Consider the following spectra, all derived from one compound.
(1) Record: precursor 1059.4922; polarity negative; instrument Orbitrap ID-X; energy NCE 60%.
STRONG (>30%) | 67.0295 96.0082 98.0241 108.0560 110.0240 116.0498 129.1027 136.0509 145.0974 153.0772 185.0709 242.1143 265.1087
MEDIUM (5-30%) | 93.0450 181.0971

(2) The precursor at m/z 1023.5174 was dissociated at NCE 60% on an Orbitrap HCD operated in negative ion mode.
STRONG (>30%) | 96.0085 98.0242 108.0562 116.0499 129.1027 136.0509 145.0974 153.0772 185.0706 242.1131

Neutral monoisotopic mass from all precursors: 1024.5228 from 1059.4922 as [M+Cl]-; 1024.5247 from 1023.5174 as [M-H]-.
What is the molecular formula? C50H68N14O10. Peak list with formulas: from the [M-H]- precursor, 116.0499 C8H6N-. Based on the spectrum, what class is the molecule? Organic acids and derivatives > Carboxylic acids and derivatives > Amino acids, peptides, and analogues. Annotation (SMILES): CCCCC(NC(C)=O)C(=O)NC1CC(=O)NCCCCC(C(=O)O)NC(=O)C(Cc2c[nH]c3ccccc23)NC(=O)C(CCCN=C(N)N)NC(=O)C(Cc2ccccc2)NC(=O)C(Cc2cnc[nH]2)NC1=O. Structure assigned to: Bremelanotide.
